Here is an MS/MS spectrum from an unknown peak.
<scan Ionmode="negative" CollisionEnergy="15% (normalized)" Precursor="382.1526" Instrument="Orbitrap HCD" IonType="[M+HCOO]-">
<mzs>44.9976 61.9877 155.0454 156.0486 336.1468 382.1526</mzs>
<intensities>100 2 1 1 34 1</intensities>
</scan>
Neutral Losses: CH2O2 (formic acid from the adduct) to 336.1468
Formula: C18H19N5O2
Smiles: CC(C)(C)c1ccc(Oc2nnnn2-c2ccc(C(N)=O)cc2)cc1
